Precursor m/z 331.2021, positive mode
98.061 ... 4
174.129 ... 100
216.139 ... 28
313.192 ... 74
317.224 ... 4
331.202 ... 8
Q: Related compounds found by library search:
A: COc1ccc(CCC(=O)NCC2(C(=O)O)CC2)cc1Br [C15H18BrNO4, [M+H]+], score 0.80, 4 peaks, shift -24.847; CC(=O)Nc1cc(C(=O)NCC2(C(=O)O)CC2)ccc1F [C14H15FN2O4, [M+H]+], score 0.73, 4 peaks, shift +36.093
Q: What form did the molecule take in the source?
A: [M+H]+
Q: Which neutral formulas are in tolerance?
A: C19H26N2O3 (+1.5 ppm), C15H30F3O2P (+3.9 ppm), C14H26F4N2O2 (+5.4 ppm), C17H23FN6 (-6.1 ppm); 25 CHNOPSFCl formulas within 10 ppm
Q: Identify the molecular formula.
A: C19H26N2O3
Q: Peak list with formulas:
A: 313.192 C19H25N2O2+; 216.139 C14H18NO+; 174.129 C12H16N+
Q: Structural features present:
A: amide; lactam; alcohol; benzene ring; piperidine
Q: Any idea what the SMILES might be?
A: O=C1CCCC(CC(=O)N2CCC(c3ccccc3CO)CC2)N1
Q: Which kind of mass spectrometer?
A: Bruker timsTOF Pro 2
Q: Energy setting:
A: 20 eV
Q: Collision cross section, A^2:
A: 176.5
